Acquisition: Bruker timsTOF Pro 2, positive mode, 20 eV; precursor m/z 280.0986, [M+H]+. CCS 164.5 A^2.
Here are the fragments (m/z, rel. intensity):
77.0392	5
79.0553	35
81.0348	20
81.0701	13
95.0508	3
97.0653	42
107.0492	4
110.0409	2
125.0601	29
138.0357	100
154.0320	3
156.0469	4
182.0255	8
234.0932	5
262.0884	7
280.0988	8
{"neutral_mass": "279.0907", "precursor_ion": "C14H15FNO4+", "fragments": "138.0357 C7H5FNO+, 125.0601 C7H9O2+, 97.0653 C6H9O+", "formula": "C14H14FNO4", "rdbe": "8", "groups": "carboxylic acid; amide; benzene ring; aryl fluoride", "smiles": "O=C(O)c1ccc(NC(=O)C2CC3CCC2O3)c(F)c1", "name": "3-fluoro-4-{7-oxabicyclo[2.2.1]heptane-2-amido}benzoic acid"}
